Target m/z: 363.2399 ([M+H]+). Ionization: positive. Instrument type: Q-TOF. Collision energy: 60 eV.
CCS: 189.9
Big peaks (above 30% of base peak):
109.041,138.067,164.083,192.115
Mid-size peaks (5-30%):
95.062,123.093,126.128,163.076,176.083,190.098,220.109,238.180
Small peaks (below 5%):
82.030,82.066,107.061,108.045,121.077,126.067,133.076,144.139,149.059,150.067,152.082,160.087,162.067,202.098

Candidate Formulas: C16H31FN4O4 (-0.9 ppm), C19H30N4O3 (+2.3 ppm), C14H31ClN8O (+4.7 ppm), C12H27FN10O2 (+6.6 ppm), C24H30N2O (-8.8 ppm); 23 CHNOPSFCl formulas within 10 ppm
Formula: C19H30N4O3
Smiles: CCCC1(CO)CCN(C(=O)C2CCN(c3nccc(OC)n3)CC2)C1
Name: {1-[1-(4-methoxypyrimidin-2-yl)piperidine-4-carbonyl]-3-propylpyrrolidin-3-yl}methanol
